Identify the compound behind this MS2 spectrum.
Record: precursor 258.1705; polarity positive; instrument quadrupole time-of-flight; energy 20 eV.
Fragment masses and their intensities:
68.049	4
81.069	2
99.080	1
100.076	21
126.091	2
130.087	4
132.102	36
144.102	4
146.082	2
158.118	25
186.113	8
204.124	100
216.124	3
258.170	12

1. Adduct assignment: [M+H]+
2. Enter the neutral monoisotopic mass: 257.1627
3. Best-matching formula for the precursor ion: C13H24NO4+
4. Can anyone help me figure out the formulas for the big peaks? 204.124 C9H18NO4+, 186.113 C9H16NO3+, 158.118 C8H16NO2+, 144.102 C7H14NO2+, 132.102 C6H14NO2+, 130.087 C6H12NO2+, 100.076 C5H10NO+, 68.049 C4H6N+
5. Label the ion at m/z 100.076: C5H10NO+
6. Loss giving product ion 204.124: C4H6
7. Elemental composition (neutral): C13H23NO4
8. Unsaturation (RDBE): 3
9. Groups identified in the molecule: amide; methoxy; pyrrolidine
10. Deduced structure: C1(OC)CN(C(=O)C(C)OCC2CC2)CC1OC
11. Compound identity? 2-(cyclopropylmethoxy)-1-[(3R,4S)-3,4-dimethoxypyrrolidin-1-yl]propan-1-one
